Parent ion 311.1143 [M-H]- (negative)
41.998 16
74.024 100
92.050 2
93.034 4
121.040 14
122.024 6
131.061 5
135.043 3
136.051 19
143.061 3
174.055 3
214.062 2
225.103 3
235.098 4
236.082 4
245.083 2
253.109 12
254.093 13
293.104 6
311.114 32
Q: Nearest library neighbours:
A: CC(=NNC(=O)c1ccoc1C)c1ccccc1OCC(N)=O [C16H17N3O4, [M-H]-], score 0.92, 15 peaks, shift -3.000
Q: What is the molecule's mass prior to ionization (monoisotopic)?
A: 312.1222
Q: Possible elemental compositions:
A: C10H17N8O2P (+1.2 ppm), C12H21FO8 (-1.5 ppm), C16H16N4O3 (-2.1 ppm), C15H24Cl2F2 (-2.4 ppm), C9H21FN6OS2 (+4.3 ppm); 22 CHNOPSFCl formulas within 5 ppm
Q: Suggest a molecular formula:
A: C16H16N4O3
Q: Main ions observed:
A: 293.104 C16H13N4O2-, 254.093 C14H12N3O2-, 253.109 C14H13N4O-, 131.061 C8H7N2-, 121.040 C6H5N2O-, 93.034 C6H5O-, 74.024 C2H4NO2-, 41.998 CNO-
Q: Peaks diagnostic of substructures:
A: 41.998 = cyanate
Q: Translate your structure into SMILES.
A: n1cccc(C(=O)NN=C(C)c2ccccc2OCC(N)=O)c1
Q: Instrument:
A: Orbitrap ID-X
Q: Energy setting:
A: merged NCE 20/30/60
